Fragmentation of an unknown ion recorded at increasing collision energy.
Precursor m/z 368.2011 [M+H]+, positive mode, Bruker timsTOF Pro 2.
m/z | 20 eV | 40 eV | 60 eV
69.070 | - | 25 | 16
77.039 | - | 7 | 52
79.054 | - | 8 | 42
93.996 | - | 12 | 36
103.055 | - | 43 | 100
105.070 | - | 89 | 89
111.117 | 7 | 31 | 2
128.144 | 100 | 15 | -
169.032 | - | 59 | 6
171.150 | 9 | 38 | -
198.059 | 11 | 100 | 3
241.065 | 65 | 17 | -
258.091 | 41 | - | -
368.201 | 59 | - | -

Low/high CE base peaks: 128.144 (C8H18N+) / 103.055 (C8H7+).
Determine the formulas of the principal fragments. 198.059 C9H12NO2S+, 171.150 C9H19N2O+, 169.032 C8H9O2S+, 128.144 C8H18N+, 111.117 C8H15+, 105.070 C8H9+, 103.055 C8H7+, 93.996 CH4NO2S+. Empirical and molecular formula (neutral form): C18H29N3O3S. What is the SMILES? CNS(=O)(=O)c1cccc(C(C)NC(=O)NC2CCC(C)(C)CC2)c1.
